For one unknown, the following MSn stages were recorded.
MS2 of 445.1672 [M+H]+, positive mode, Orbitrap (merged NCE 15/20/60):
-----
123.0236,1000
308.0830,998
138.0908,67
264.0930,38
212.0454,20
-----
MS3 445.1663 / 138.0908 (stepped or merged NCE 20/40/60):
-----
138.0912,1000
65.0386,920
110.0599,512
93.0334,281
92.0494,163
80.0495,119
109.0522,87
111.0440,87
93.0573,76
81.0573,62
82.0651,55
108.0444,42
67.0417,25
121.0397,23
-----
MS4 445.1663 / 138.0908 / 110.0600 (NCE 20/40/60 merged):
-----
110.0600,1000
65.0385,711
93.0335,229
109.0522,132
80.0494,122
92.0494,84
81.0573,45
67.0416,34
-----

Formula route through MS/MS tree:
C25H22FN4O3+, minus C17H10FN3O2 gives C8H12NO+, minus C2H4 gives C6H8NO+
MolecularFormula: C25H21FN4O3. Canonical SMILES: CCOc1ccc(NC(=O)c2cnn(-c3ccccc3)c2NC(=O)c2ccccc2F)cc1.
